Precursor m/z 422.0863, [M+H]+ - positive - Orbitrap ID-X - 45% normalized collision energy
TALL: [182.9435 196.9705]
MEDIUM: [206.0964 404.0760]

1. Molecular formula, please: C22H20BrN3O
2. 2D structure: N(NC(=O)c1ccc(Br)cc1)C1=NC(C)(C)Cc2c1ccc1ccccc21
